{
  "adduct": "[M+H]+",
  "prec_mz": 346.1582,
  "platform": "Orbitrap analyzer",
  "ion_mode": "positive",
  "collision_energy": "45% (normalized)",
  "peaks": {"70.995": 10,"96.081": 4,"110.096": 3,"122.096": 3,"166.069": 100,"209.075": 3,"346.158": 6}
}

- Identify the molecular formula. C18H23N3O2S
- Hydrogen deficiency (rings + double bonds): 9
- Please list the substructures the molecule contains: imide; urea; thiazole
- SMILES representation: O=C1NC(C2CC2)(C2CC2)C(=O)N1Cc1csc(C2CCCC2)n1
